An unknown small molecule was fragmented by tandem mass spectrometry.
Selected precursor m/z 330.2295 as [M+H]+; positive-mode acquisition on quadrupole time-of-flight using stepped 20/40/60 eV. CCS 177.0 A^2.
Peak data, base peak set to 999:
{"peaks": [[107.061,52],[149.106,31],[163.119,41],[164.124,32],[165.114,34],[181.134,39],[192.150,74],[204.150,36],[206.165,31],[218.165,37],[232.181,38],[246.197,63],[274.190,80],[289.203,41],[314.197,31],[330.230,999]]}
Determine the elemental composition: C18H27N5O. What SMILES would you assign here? Cc1noc(C2CCCN(c3nc(C(C)(C)C)nc(C)c3C)C2)n1.
